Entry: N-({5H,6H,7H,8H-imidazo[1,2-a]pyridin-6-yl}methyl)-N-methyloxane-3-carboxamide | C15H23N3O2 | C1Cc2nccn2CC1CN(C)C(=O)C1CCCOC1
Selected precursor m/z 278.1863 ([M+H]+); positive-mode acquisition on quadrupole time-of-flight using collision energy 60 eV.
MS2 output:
81.0453   34% (C4H5N2+)
82.0532   15% (C4H6N2+)
95.0608   33% (C5H7N2+)
106.0532   11% (C6H6N2+)
107.0609   21% (C6H7N2+)
119.0609   60% (C7H7N2+)
120.0686   38% (C7H8N2+)
121.0766   92% (C7H9N2+)
123.0925   8% (C7H11N2+)
133.0771   13% (C8H9N2+)
135.0925   100% (C8H11N2+)
153.1031   13%
CCS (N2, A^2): 162.7
